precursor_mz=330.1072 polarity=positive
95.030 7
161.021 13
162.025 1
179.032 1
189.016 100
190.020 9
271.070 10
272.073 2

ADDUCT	[M+H]+
FORMULA	C14H14F3N3O3
FRAGMENTS	271.070 C12H10F3N2O2+; 161.021 C7H4F3O+
SMILES	CC(=O)NC(C)(C)c1noc(-c2cccc(OC(F)(F)F)c2)n1
INSTRUMENT	Bruker timsTOF Pro 2
COLLISION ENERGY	40 eV
CCS	172.8
